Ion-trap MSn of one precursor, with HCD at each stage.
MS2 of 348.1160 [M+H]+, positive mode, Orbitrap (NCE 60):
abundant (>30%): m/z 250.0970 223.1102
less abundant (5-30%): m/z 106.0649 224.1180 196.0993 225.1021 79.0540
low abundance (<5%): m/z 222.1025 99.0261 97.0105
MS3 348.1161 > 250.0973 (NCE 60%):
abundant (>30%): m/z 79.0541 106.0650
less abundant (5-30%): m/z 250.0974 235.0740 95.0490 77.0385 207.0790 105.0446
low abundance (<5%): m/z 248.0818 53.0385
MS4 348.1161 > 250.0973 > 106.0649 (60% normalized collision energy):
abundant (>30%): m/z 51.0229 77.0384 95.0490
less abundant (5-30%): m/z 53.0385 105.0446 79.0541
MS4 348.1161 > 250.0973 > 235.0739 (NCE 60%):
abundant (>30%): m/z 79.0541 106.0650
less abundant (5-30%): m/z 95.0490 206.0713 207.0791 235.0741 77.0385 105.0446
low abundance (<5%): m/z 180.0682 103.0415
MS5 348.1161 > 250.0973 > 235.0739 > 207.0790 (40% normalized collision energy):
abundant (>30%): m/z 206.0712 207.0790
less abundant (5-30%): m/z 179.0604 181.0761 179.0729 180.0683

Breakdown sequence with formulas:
C20H18N3OS+ -(C5H6S)-> C15H12N3O+ -(C8H4N2O)-> C7H8N+
C20H18N3OS+ -(C5H6S)-> C15H12N3O+ -(CH3)-> C14H9N3O+ -(CO)-> C13H9N3+
- Molecular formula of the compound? C20H17N3OS
- Structure, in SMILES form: c1ccc(CC(=O)Nc2ccc(-c3nc4ccc(C)cc4[nH]3)cc2)s1
- Putative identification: N-[4-(5-methyl-1H-benzimidazol-2-yl)phenyl]-2-(2-thienyl)acetamide
